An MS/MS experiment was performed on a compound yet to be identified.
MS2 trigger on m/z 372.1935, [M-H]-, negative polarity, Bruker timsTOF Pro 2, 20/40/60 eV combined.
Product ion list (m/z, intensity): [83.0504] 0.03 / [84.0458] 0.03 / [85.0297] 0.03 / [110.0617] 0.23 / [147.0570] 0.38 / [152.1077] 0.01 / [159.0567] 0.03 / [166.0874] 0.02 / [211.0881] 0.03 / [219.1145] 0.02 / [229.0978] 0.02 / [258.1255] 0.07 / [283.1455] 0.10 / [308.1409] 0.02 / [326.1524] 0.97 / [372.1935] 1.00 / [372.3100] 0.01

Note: [M-H]- assumed; M = 372.1935 + 1.0073 = 373.2008 Da.
54 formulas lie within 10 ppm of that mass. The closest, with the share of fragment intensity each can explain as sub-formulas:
C13H27N9O2S -0.2 ppm, 98%
C20H27N3O4 +1.7 ppm, 99%
C13H24FN9O3 +5.8 ppm, 99%
Coverage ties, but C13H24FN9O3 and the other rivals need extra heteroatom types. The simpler C20H27N3O4 is right (+1.7 ppm; RDBE 9).
Interpretation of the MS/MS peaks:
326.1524 C18H20N3O3-, loss of ethanol (C2H6O)
283.1455 C17H19N2O2-, loss of C3H7NO2
258.1255 C14H16N3O2-, loss of C6H10O2
147.0570 C8H7N2O-, loss of C12H19NO3
110.0617 C6H8NO-, loss of C14H18N2O3
Spectrum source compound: CCOC(=O)Nc1cccc(NC(=O)C2CCCN(C(=O)C3CC3)C2)c1C, C20H27N3O4.
